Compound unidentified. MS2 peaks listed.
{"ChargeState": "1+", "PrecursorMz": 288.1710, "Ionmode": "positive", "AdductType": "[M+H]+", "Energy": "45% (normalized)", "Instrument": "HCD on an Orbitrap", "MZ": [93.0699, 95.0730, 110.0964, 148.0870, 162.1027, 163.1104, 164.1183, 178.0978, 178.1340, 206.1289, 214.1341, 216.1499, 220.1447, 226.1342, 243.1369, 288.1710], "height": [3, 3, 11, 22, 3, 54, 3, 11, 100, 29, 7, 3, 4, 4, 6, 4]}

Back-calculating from [M+H]+, 288.1710 - 1.0073 yields a neutral mass of 287.1637 Da.
Mass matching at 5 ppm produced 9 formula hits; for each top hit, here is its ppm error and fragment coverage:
C7H23FN7O2P +0.8 ppm, 95%
C16H21N3O2 +1.2 ppm, 100%
C11H22ClN7 +4.2 ppm, 85%
Record: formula C16H21N3O2; mass accuracy +1.2 ppm; RDBE 8; chosen by fragment support.
The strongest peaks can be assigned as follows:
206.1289 C11H16N3O+, loss of C5H6O
178.1340 C10H16N3+, loss of C6H6O2
163.1104 C9H13N3+, loss of C7H9O2
148.0870 C8H10N3+, loss of C8H12O2
110.0964 C7H12N+, loss of C9H10N2O2
Structural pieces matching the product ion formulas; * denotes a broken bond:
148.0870 *N(*)c1nccc(C(C)(C)C)n1
Output: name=4-(4-tert-butylpyrimidin-2-yl)-2-(furan-2-yl)morpholine; formula=C16H21N3O2; smiles=CC(C)(C)c1ccnc(N2CCOC(c3ccco3)C2)n1
